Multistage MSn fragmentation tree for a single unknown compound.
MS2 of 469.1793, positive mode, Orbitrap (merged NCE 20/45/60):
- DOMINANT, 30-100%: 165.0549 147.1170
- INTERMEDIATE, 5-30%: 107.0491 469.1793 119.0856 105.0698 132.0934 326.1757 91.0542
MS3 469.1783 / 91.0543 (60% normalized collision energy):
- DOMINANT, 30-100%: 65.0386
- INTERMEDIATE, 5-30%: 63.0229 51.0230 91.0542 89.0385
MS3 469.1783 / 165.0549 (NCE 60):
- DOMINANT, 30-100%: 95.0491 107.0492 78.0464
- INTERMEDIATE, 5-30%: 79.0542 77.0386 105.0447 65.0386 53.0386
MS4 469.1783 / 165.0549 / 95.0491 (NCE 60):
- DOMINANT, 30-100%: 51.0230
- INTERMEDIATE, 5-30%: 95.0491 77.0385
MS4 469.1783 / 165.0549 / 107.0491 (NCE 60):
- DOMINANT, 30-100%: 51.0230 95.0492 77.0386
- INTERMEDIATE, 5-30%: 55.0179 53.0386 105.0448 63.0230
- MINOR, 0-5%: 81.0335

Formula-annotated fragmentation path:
C25H29N2O5S+, minus C18H22N2O5S gives C7H7+
C25H29N2O5S+, minus C16H20N2O2S gives C9H9O3+, minus C3H2O2 gives C6H7O+
C25H29N2O5S+, minus C16H20N2O2S gives C9H9O3+, minus C2H2O2 gives C7H7O+
{"adduct": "[M+H]+", "formula": "C25H28N2O5S", "name": "Evatanepag", "smiles": "CC(C)(C)c1ccc(CN(Cc2cccc(OCC(=O)O)c2)S(=O)(=O)c2cccnc2)cc1"}
